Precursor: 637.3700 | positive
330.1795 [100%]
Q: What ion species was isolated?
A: [2M+Na]+
Q: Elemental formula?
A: C16H25N3O3
Q: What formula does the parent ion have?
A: C32H50N6NaO6+
Q: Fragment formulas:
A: 330.1795 C16H25N3NaO3+
Q: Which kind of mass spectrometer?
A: Bruker timsTOF Pro 2
Q: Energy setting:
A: 40 eV
Q: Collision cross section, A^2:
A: 261.8
